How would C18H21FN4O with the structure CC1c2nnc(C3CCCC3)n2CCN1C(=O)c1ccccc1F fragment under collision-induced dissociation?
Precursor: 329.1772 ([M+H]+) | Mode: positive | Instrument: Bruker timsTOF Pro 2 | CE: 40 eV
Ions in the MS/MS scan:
Big peaks [> 30 %] at m/z 123.025 [C7H4FO+] / 164.119.
Mid-size peaks [5–30 %] at m/z 166.067 [C9H9FNO+] / 191.130 / 192.083 [C11H11FNO+] / 329.178 [C18H22FN4O+].
Small peaks [≤ 5 %] at m/z 95.030 [C6H4F+] / 96.056 [C4H6N3+].
CCS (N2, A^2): 179.2
